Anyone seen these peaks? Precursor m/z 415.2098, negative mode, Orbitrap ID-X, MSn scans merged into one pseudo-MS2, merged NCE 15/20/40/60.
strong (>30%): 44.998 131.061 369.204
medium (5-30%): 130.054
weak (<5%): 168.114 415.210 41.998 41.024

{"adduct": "[M+HCOO]-", "candidate_formulas": "C19H26N6O2 (-0.3 ppm), C11H30N8O4S (+1.4 ppm), C24H28F2O (+2.1 ppm); 24 CHNOPSFCl formulas within 5 ppm", "formula": "C19H26N6O2", "neutral_losses": "CH2O2 (formic acid from the adduct) to 369.204", "rdbe": "10", "smiles": "Cc1nc2ccccc2n1CCNC(=O)N1CCC(N2CCNC2=O)CC1"}
